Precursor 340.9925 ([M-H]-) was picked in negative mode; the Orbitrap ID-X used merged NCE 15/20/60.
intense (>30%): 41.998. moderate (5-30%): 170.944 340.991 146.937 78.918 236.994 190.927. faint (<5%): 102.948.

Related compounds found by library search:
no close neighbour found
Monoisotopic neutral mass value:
342.0004
Which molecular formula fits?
C16H11BrN2O2
Precursor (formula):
C16H10BrN2O2-
Compute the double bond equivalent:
12
Give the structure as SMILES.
NC(=O)c1cc(Oc2ccc(Br)cc2)nc2ccccc12
